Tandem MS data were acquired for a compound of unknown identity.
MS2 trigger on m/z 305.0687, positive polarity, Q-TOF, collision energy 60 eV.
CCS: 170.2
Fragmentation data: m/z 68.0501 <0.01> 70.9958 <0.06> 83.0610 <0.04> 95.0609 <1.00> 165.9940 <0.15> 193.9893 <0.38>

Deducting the [M+H]+ adduct from the precursor gives 305.0687 - 1.0073 = 304.0614 Da.
Of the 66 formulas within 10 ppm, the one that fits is C11H11F3N4OS (+2.8 ppm, RDBE 7).
Top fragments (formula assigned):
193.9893 C6H3F3NOS+, loss of C5H9N3
165.9940 C5H3F3NS+, loss of C6H9N3O
95.0609 C5H7N2+, loss of C6H5F3N2OS
83.0610 C4H7N2+, loss of C7H5F3N2OS
Answer: C11H11F3N4OS, Cc1nc(C(F)(F)F)sc1C(=O)NCc1ccnn1C
